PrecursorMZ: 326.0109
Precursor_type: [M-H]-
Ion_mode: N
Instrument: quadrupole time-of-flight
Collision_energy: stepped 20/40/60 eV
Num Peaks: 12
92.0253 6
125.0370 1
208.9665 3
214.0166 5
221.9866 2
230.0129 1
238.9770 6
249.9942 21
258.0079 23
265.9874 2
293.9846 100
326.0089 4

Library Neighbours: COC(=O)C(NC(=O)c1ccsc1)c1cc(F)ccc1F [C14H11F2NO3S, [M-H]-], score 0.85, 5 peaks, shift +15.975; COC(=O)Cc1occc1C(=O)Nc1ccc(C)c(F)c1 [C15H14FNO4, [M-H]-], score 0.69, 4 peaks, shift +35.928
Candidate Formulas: C13H11Cl2N3O3 (+1.3 ppm), C14H6ClF4N3 (-1.4 ppm), C8H11ClFN5O4S (-6.9 ppm); 97 CHNOPSFCl formulas within 10 ppm
Formula: C13H11Cl2N3O3
Fragments: 293.9846 C12H6Cl2N3O2-; 258.0079 C12H5ClN3O2-; 249.9942 C11H6Cl2N3-
Groups: ester, amide, methoxy, benzene ring, pyrazole, aryl chloride
Name: methyl 2-(2,4-dichlorophenyl)-2-[(1H-pyrazol-3-yl)formamido]acetate
Smiles: COC(=O)C(NC(=O)c1cc[nH]n1)c1ccc(Cl)cc1Cl
